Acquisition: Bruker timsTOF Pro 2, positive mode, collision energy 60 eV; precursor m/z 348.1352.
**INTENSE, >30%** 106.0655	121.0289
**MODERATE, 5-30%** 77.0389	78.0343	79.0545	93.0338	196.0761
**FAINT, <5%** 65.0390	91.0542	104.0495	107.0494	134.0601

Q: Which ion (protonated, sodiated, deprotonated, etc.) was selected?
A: [M+H]+
Q: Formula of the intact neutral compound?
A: C20H17N3O3
Q: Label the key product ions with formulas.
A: 121.0289 C7H5O2+; 106.0655 C7H8N+; 93.0338 C6H5O+
Q: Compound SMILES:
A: O=C(COc1ccc(C(=O)Nc2ccccn2)cc1)Nc1ccccc1
